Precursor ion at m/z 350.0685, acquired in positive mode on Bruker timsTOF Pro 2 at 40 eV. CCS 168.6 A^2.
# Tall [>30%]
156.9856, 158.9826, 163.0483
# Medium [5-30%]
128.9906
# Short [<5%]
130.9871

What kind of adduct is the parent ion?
[M+H]+
Monoisotopic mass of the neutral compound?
349.0605
Molecular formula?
C14H12ClF4N3O
What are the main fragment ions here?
163.0483 C6H6F3N2+; 156.9856 C7H3ClFO+; 128.9906 C6H3ClF+
Which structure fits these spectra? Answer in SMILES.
CN(Cc1nccn1CC(F)(F)F)C(=O)c1ccc(F)cc1Cl
